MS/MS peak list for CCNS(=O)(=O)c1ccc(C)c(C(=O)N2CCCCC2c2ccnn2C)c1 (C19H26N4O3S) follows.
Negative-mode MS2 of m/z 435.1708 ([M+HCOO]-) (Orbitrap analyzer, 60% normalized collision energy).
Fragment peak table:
44.9978: 7% / 54.0345: 5% / 63.9620: 24% / 64.9699: 54% / 81.0454: 10% / 108.0123: 100% / 198.0597: 12% / 310.1034: 5%
